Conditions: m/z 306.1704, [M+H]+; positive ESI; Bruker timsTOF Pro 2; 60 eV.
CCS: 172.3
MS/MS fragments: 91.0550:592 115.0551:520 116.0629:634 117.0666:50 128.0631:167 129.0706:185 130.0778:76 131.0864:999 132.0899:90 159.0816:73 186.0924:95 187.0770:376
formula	C17H23NO4
smiles	COCC(COC)NC(=O)c1oc2c(C)ccc(C)c2c1C
